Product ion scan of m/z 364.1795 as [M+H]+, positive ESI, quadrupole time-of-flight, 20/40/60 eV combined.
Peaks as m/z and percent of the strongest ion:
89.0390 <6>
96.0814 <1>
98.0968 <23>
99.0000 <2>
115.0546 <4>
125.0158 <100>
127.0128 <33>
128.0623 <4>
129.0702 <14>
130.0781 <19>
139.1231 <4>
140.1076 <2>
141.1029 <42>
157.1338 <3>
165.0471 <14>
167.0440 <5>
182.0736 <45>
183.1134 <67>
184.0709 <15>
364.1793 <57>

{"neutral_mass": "363.1714", "fragments": "183.1134 C9H15N2O2+, 182.0736 C10H13ClN+, 125.0158 C7H6Cl+", "diagnostic_ions": "125.0158 = chlorobenzyl", "formula": "C19H26ClN3O2", "groups": "amide, urea, benzene ring, piperidine, aryl chloride", "smiles": "CC(=O)N1CCC(CNC(=O)N2CC(Cc3ccccc3Cl)C2)CC1"}
